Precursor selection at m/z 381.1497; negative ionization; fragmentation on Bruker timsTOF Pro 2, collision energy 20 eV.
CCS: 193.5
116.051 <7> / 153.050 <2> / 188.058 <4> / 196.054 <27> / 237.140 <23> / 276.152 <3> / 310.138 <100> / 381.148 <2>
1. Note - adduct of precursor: [M-H]-
2. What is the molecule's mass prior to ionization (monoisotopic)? 382.1576
3. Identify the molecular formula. C19H22N6OS
4. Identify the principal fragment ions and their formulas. 196.054 C8H10N3OS-
5. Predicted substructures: urea; benzene ring; thiazole
6. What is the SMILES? CC(C)(NC(=O)NC(c1nccs1)C1CC1)c1cn(-c2ccccc2)nn1
